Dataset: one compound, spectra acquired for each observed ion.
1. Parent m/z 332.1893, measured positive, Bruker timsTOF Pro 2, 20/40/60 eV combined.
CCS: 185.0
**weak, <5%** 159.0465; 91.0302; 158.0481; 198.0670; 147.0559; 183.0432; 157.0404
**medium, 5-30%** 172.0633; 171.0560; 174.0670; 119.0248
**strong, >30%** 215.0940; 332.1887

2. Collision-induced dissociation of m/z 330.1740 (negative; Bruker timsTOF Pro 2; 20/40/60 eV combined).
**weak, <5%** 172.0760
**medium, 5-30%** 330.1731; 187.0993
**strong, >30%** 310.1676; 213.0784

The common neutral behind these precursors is 331.1820 from 332.1893 as [M+H]+, 331.1813 from 330.1740 as [M-H]-.
Q: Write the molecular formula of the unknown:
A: C17H22FN5O
Q: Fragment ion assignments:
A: from the [M+H]+ precursor, 215.0940 C11H11N4O+, 174.0670 C9H8N3O+, 171.0560 C10H7N2O+, 119.0248 C6H3N2O+
Q: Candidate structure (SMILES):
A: Cc1cc(C)n(-c2ccc(NC(=O)N3CCCC(C)(F)C3)cn2)n1
